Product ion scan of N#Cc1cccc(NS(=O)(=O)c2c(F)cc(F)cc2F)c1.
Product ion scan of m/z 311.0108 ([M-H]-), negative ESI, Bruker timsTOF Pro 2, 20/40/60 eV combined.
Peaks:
291.005 (I=1.00)
227.043 (I=0.79)
311.011 (I=0.54)
207.036 (I=0.50)
111.005 (I=0.29)
187.030 (I=0.20)
131.012 (I=0.12)
90.998 (I=0.05)
126.017 (I=0.03)
CCS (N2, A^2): 158.7
